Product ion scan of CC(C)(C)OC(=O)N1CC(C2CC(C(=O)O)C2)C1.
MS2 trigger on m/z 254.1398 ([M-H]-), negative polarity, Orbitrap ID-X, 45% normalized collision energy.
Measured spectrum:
| m/z | rel. int. | ion |
|---|---|---|
| 41.9980 | 63 | CNO- |
| 57.0340 | 78 | C3H5O- |
| 71.0133 | 47 | C3H3O2- |
| 73.0653 | 67 | C4H9O- |
| 125.0601 | 149 | C7H9O2- |
| 136.0761 | 48 | C8H10NO- |
| 154.0866 | 999 | C8H12NO2- |
| 198.0762 | 45 | C9H12NO4- |
